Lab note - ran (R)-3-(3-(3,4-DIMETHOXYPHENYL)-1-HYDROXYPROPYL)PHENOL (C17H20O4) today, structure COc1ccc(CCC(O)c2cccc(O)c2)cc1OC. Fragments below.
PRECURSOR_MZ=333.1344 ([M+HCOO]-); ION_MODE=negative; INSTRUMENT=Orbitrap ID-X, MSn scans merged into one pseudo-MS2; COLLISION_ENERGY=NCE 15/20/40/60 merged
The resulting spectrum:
44.9976 20
93.0345 12
95.0503 2
107.0502 2
121.0294 44
122.0373 14
123.0452 2
134.0373 23
135.0451 24
149.0607 15
272.1051 36
287.1285 100
